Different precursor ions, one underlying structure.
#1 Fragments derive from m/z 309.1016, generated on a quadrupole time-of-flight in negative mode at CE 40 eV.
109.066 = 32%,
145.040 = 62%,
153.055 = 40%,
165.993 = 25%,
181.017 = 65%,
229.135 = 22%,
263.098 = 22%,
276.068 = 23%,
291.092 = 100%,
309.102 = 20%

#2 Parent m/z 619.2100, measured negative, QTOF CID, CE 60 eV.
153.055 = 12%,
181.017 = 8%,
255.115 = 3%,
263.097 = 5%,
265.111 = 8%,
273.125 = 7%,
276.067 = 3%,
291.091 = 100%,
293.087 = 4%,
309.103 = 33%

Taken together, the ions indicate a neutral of 310.1089 from 309.1016 as [M-H]-; 310.1086 from 619.2100 as [2M-H]-.
{"formula": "C15H19ClN2O3", "fragments": "from the [2M-H]- precursor, 291.091 C15H16ClN2O2-, 265.111 C14H18ClN2O-, 181.017 C8H6ClN2O-, 153.055 C8H9O3-", "smiles": "CC(NC(=O)C1CCC(C(=O)O)CC1)c1ccc(Cl)cn1"}
